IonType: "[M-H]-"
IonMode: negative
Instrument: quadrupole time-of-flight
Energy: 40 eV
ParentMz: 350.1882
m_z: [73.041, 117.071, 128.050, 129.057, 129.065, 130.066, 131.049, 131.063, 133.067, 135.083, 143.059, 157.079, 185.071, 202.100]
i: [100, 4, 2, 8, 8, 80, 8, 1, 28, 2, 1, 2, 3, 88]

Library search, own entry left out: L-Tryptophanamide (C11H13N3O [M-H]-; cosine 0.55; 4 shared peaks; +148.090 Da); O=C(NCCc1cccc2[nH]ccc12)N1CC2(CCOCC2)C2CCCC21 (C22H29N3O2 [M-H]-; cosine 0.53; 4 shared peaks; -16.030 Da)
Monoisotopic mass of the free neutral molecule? 351.1947
Which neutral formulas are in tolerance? C21H25N3O2 (+2.3 ppm), C16H25F4N3O (+6.0 ppm), C18H29N3O2S (-7.3 ppm), C11H29N9S2 (-9.3 ppm), C17H21N9 (+9.9 ppm); 32 CHNOPSFCl formulas within 10 ppm
Formula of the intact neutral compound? C21H25N3O2
Product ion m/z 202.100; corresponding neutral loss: C10H12O
Structure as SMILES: NC(Cc1c[nH]c2ccccc12)C(=O)NCC(CCO)c1ccccc1
Title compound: (2R)-2-amino-N-(4-hydroxy-2-phenylbutyl)-3-(1H-indol-3-yl)propanamide
